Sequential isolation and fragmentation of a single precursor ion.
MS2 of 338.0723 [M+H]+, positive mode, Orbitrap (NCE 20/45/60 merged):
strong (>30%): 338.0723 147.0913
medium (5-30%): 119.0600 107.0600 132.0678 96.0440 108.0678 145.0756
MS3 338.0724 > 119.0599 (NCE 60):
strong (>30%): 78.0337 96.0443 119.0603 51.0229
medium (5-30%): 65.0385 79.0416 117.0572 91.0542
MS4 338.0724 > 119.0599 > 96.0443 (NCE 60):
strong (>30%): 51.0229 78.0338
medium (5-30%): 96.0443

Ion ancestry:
C15H17ClN3O2S+ -(C8H10ClNO2S)-> C7H7N2+
Write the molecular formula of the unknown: C15H16ClN3O2S
Deduced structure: O=S(=O)(NC1CCN(c2ccccn2)C1)c1cccc(Cl)c1
